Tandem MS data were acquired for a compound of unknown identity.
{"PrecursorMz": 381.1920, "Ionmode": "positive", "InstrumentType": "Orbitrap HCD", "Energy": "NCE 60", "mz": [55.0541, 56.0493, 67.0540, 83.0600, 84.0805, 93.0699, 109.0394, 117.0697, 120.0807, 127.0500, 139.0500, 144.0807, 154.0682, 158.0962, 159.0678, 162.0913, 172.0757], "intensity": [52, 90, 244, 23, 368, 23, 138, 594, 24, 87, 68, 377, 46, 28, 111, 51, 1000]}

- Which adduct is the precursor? [M+H]+
- neutral_monoisotopic_mass: 380.1848
- Molecular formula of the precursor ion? C21H25N4O3+
- Give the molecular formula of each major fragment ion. 172.0757 C11H10NO+; 159.0678 C10H9NO+; 144.0807 C10H10N+; 127.0500 C5H7N2O2+; 109.0394 C5H5N2O+; 84.0805 C5H10N+; 67.0540 C5H7+; 56.0493 C3H6N+
- What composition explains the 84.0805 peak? C5H10N+
- Fragment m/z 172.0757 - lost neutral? C10H15N3O2
- What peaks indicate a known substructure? 84.0805 = tetrahydropyridinium (piperidine type)
- What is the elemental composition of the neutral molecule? C21H24N4O3
- What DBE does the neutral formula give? 12
- Functional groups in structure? carboxylic acid, amide, benzene ring, indole, piperidine, pyrazole
- Putative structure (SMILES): Cc1cc(C)c2cc(C(=O)N3CCC(n4ncc(C(=O)O)c4C)CC3)[nH]c2c1
